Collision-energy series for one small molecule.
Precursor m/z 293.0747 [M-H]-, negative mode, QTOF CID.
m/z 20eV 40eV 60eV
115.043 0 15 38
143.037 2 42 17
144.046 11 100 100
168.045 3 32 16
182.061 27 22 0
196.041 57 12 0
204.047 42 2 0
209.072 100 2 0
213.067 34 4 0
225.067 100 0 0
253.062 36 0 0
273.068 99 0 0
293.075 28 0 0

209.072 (C13H9N2O-) dominates at low energy and 144.046 (C9H6NO-) at high energy.
Assign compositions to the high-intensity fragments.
273.068 C14H10FN2O3-; 253.062 C14H9N2O3-; 225.067 C13H9N2O2-; 213.067 C12H9N2O2-; 209.072 C13H9N2O-; 196.041 C12H6NO2-; 144.046 C9H6NO-; 143.037 C9H5NO-
Suggest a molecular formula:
C14H12F2N2O3
In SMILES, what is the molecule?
O=C(c1cc(=O)c2ccccc2[nH]1)N1CC(O)(C(F)F)C1
